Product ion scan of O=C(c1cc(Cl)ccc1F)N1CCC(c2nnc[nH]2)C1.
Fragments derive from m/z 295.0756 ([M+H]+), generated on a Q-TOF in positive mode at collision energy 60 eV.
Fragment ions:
# mz | norm. int. | label
74.016 | 4 | 
93.014 | 3 | C6H2F+
94.021 | 3 | C6H3F+
108.984 | 32 | C6H2Cl+
128.991 | 100 | C6H3ClF+
156.989 | 56 | 
